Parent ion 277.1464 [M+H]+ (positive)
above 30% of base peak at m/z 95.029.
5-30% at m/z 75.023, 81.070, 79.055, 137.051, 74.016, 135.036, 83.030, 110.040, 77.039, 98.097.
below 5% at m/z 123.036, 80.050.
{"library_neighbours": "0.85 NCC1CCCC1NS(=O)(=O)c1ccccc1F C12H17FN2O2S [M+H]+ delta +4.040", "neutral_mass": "276.1386", "formula": "C14H17FN4O", "fragments": "137.051 C7H6FN2+, 135.036 C7H4FN2+, 98.097 C6H12N+, 95.029 C6H4F+, 81.070 C6H9+, 79.055 C6H7+, 77.039 C6H5+, 75.023 C6H3+", "groups": "primary amine; benzene ring; aryl fluoride", "smiles": "NC1CCC(CNc2nc(-c3ccc(F)cc3)no2)C1", "instrument": "Bruker timsTOF Pro 2", "collision_energy": "60 eV", "ccs": "166.5"}
